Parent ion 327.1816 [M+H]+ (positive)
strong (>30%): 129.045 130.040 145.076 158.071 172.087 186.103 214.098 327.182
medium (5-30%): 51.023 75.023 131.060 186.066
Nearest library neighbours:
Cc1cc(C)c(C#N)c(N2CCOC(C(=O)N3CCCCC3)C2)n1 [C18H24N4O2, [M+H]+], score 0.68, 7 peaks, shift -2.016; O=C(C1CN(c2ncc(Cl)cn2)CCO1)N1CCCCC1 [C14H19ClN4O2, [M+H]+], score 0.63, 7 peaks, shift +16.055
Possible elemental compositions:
C18H22N4O2 (+0.1 ppm), C10H24ClFN8O (-0.7 ppm), C13H23ClN8 (+2.8 ppm), C17H26O6 (+4.2 ppm), C11H19FN10O (+4.9 ppm); 18 CHNOPSFCl formulas within 5 ppm
Elemental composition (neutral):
C18H22N4O2
Annotate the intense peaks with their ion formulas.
214.098 C12H12N3O+, 158.071 C9H8N3+, 129.045 C8H5N2+
Structure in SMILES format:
O=C(C1CN(c2cnc3ccccc3n2)CCO1)N1CCCCC1
Instrument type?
Orbitrap ID-X, MSn scans merged into one pseudo-MS2
Energy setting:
NCE 20/40/45/60 merged
